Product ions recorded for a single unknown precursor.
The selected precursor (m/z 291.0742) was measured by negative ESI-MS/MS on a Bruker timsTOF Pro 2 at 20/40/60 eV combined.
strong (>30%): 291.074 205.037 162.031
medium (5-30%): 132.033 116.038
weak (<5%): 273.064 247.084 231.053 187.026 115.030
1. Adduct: [M-H]-
2. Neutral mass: 292.0808
3. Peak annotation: 205.037 C8H5N4O3-; 162.031 C7H4N3O2-; 132.033 C7H4N2O-; 115.030 C7H3N2-
4. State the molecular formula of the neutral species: C12H12N4O5
5. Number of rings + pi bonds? 9
6. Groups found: carboxylic acid, amide, nitro, benzene ring, pyrazole
7. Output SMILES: CC(CC(=O)O)NC(=O)c1n[nH]c2ccc([N+](=O)[O-])cc12
